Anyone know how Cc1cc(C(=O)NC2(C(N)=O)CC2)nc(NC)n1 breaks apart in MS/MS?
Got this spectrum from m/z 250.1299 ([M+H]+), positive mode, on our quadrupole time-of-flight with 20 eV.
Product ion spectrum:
BEGIN PEAKS
122.0719|7 <C6H8N3+>
123.0799|11
151.0750|5
164.0827|2
191.0940|7 <C9H11N4O+>
205.1093|100 <C10H13N4O+>
233.1042|52 <C11H13N4O2+>
250.1304|26 <C11H16N5O2+>
END PEAKS
